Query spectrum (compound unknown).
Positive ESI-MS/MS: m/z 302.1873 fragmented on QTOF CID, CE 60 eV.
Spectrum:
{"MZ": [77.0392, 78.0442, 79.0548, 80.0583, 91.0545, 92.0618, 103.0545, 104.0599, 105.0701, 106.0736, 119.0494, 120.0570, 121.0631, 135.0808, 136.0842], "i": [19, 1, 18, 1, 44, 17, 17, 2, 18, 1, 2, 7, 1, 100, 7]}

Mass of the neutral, [M+H]+ basis: 302.1873 - 1.0073 = 301.1800 Da
10 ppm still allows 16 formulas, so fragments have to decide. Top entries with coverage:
C14H24FN3O3 -0.5 ppm, 92%
C10H23N9S +1.0 ppm, 95%
C17H23N3O2 +3.3 ppm, 97%
C10H20FN9O +8.4 ppm, 96%
C12H21F2N7 -8.7 ppm, 96%
Fragment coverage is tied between C17H23N3O2 and C12H21F2N7; the assignment is C17H23N3O2 (+3.3 ppm, RDBE 8).
Top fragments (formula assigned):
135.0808 C9H11O+, loss of C8H13N3O
120.0570 C6H6N3+, loss of C11H18O2
105.0701 C8H9+, loss of C9H15N3O2
103.0545 C8H7+, loss of C9H17N3O2
91.0545 C7H7+, loss of C10H17N3O2; benzyl/tropylium
79.0548 C6H7+, loss of C11H17N3O2
77.0392 C6H5+, loss of C11H19N3O2; phenyl
The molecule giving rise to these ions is COc1ccc(CN2CCC(c3nc(C)no3)CC2)c(C)c1 (C17H23N3O2).
